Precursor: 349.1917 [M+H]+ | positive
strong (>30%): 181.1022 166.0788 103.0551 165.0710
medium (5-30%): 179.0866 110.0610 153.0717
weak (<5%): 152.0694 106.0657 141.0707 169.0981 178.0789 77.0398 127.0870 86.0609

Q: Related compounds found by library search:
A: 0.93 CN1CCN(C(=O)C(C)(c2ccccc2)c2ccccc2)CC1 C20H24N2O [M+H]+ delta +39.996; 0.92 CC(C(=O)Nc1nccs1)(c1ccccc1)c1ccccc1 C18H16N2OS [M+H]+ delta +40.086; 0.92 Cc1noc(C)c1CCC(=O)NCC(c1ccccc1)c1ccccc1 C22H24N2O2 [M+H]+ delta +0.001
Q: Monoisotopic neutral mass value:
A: 348.1838
Q: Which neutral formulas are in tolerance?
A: C14H26ClFN6O (+1.0 ppm), C22H24N2O2 (+1.9 ppm), C11H27ClF2N6O2 (-2.3 ppm), C20H23F3N2 (+8.9 ppm); 41 CHNOPSFCl formulas within 10 ppm
Q: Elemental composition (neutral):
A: C22H24N2O2
Q: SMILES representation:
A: Cc1noc(C)c1CCC(=O)NC(Cc1ccccc1)c1ccccc1
Q: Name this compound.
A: 3-(3,5-dimethyl-1,2-oxazol-4-yl)-N-(1,2-diphenylethyl)propanamide
Q: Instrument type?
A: Bruker timsTOF Pro 2
Q: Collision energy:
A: 40 eV
Q: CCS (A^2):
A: 182.9
